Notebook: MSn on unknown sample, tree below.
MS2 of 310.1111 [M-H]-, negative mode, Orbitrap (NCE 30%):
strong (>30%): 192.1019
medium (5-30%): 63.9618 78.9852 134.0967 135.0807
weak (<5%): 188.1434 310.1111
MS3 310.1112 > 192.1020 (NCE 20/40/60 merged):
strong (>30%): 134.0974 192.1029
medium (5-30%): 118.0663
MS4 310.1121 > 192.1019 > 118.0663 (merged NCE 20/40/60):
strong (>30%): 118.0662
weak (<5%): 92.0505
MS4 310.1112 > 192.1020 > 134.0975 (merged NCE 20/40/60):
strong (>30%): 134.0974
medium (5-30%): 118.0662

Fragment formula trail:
C15H20NO4S- -(C4H6O2S)-> C11H14NO2- -(C3H6O2)-> C8H8N-
C15H20NO4S- -(C4H6O2S)-> C11H14NO2- -(C2H2O2)-> C9H12N-
{"formula": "C15H21NO4S", "smiles": "C1(NC(=O)COc2ccc(C(C)C)cc2)CCS(=O)(=O)C1"}
